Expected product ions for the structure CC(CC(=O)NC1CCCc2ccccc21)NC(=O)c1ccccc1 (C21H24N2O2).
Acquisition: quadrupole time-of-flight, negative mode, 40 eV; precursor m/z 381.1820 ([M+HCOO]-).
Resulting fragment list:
[
84.046 18.4
119.050 10.0
120.045 100.0
146.058 21.2
188.107 42.5
205.099 3.5
214.123 26.6
336.177 2.3
]
